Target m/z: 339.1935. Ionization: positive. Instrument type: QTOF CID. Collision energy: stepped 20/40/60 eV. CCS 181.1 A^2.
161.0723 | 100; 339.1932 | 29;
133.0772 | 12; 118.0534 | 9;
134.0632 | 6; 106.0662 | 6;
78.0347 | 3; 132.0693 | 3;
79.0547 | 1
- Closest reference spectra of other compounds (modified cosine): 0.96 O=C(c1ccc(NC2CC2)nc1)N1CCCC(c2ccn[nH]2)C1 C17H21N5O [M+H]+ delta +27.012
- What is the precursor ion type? [M+H]+
- Which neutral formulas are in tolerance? C18H22N6O (+2.1 ppm), C12H27ClN6O3 (+8.6 ppm), C16H32Cl2N2O (-8.7 ppm); 35 CHNOPSFCl formulas within 10 ppm
- Formula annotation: C18H22N6O
- Key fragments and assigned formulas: 161.0723 C9H9N2O+, 133.0772 C8H9N2+, 118.0534 C7H6N2+
- Canonical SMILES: O=C(c1ccc(NC2CC2)nc1)N1CCCN(c2cccnn2)CC1
